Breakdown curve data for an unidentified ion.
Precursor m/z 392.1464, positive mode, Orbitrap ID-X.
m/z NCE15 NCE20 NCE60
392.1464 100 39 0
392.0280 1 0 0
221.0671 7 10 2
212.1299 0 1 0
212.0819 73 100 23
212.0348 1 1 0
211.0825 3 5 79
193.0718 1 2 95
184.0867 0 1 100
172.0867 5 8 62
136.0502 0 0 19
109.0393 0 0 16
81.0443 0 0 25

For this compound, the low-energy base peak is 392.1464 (C19H18N7O3+) and the high-energy base peak is 184.0867 (C11H10N3+).
Adduct: [M+H]+
Fragments: 221.0671 C9H9N4O3+; 212.0819 C12H10N3O+; 193.0718 C8H9N4O2+; 184.0867 C11H10N3+; 172.0867 C10H10N3+; 136.0502 C6H6N3O+; 81.0443 C4H5N2+
Formula: C19H17N7O3
Smiles: Cn1c(=O)c2c(ncn2CC(=O)Nc2ccc(-c3ccccc3)nn2)n(C)c1=O
